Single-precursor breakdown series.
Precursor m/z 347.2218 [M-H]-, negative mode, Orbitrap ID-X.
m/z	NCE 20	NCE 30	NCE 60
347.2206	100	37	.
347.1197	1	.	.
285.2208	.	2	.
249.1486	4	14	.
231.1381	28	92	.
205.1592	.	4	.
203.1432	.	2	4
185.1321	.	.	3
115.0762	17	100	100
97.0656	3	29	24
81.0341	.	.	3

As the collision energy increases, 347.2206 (C21H31O4-) gives way to 115.0762 (C6H11O2-) as the dominant ion.
{"fragments": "249.1486 C15H21O3-, 231.1381 C15H19O2-, 115.0762 C6H11O2-, 97.0656 C6H9O-", "formula": "C21H32O4", "class": "Prenol lipids / Sesquiterpenoids", "smiles": "C12CC(C(=C)C(=O)O)CC(OC(=O)CC(C)CC)C1(C)CCCC2=C"}
